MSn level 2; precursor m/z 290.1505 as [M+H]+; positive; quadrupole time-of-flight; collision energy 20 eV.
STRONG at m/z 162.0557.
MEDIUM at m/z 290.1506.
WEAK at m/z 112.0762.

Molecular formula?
C15H19N3O3
Structure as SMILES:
CN1CC(NCc2ccc3c(c2)oc(=O)n3C)CCC1=O
Compound:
3-methyl-6-{[(1-methyl-6-oxopiperidin-3-yl)amino]methyl}-2,3-dihydro-1,3-benzoxazol-2-one
